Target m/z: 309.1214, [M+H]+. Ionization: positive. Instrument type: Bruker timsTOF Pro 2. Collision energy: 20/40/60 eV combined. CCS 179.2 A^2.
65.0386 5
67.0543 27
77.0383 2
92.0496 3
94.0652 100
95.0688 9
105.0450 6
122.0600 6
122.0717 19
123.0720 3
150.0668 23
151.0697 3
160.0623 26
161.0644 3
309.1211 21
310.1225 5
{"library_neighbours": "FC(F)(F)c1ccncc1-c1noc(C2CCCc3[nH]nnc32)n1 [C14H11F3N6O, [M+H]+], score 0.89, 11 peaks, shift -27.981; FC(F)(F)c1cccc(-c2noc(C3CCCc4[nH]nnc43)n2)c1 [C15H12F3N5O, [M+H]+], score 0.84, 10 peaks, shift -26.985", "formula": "C14H12N8O", "smiles": "c1cc2[nH]nnc2cc1-c1noc(C2CCCc3[nH]nnc32)n1", "name": "5-[5-(4,5,6,7-tetrahydro-1H-1,2,3-benzotriazol-4-yl)-1,2,4-oxadiazol-3-yl]-1H-1,2,3-benzotriazole"}
